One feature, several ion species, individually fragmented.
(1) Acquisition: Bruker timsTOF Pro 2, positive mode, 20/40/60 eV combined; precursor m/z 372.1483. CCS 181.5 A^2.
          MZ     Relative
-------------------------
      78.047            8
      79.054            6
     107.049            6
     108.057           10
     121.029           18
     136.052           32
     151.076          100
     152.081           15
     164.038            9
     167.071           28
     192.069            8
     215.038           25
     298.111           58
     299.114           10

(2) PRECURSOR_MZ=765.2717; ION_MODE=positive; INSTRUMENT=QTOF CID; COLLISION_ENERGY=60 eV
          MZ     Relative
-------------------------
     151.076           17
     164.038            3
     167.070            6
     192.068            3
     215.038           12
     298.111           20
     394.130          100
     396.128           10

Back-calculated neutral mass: 371.1410 from 372.1483 as [M+H]+, 371.1412 from 765.2717 as [2M+Na]+.
Elemental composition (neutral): C17H25NO6S
Key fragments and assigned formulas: from the [2M+Na]+ precursor, 394.130 C17H25NNaO6S+; 298.111 C14H20NO4S+; 215.038 C9H11O4S+; 151.076 C9H11O2+
Q: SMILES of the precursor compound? c1c(OC)c(OC)cc(C)c1S(=O)(=O)N1CCCCC1C(=O)OCC
